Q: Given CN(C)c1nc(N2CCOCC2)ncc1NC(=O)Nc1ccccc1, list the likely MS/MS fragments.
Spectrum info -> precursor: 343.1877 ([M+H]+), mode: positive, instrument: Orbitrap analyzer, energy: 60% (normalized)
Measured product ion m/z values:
163.0857 10
164.0929 8 C7H10N5+
178.1087 24 C8H12N5+
179.0927 10 C8H11N4O+
206.1036 27 C9H12N5O+
222.1351 10 C10H16N5O+
224.1508 6 C10H18N5O+
250.1299 100 C11H16N5O2+
